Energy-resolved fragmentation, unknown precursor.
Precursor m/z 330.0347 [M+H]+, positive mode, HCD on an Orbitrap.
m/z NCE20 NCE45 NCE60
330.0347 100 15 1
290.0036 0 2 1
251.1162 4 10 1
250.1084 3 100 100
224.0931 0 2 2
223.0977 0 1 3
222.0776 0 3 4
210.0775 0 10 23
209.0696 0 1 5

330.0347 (C14H13BrN5+) dominates at low energy and 250.1084 (C14H12N5+) at high energy.
Q: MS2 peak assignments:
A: 251.1162 C14H13N5+, 250.1084 C14H12N5+, 210.0775 C11H8N5+
Q: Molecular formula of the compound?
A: C14H12BrN5
Q: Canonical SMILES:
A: Brc1ccccc1Nc1ncnc2c1ncn2C1CC1
